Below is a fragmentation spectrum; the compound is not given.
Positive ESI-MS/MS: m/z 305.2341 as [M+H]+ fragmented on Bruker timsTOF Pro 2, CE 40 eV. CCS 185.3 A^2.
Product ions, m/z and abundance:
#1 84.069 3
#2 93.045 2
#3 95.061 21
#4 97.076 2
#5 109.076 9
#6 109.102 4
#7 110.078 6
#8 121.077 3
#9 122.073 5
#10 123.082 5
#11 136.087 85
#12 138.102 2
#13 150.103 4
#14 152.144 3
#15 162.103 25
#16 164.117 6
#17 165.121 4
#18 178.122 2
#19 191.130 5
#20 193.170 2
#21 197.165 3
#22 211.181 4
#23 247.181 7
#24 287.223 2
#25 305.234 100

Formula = C17H28N4O
Smiles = Cc1nccc(N2CCN(CC(O)C3CCCCC3)CC2)n1
